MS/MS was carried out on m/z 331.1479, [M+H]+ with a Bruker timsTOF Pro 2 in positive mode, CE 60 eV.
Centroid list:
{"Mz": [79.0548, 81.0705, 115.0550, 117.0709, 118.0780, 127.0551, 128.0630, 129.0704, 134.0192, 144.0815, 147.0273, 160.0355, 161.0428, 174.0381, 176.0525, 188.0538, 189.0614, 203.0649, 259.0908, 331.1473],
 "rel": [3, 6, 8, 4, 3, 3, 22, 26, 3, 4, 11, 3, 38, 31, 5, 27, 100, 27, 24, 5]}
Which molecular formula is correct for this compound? C18H22N2O2S
Proposed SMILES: Cc1ncsc1-c1ccc(CNC(=O)C2CCC(O)CC2)cc1
